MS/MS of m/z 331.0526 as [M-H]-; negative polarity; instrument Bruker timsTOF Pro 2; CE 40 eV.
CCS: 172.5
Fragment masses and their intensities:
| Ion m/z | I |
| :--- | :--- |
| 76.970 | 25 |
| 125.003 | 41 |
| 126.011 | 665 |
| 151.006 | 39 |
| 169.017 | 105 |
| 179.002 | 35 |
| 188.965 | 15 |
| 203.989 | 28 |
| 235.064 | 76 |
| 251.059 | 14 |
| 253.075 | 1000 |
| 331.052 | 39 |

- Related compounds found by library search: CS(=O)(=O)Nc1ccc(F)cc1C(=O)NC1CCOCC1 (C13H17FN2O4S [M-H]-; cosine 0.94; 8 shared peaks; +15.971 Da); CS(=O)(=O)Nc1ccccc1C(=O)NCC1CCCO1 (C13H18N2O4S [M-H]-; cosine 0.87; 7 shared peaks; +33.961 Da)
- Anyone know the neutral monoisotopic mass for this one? 332.0598
- Formula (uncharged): C13H17ClN2O4S
- Seeing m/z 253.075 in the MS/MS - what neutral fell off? CH2O2S
- What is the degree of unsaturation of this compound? 6
- Give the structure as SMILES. CS(=O)(=O)Nc1ccc(Cl)cc1C(=O)NCC1CCCO1
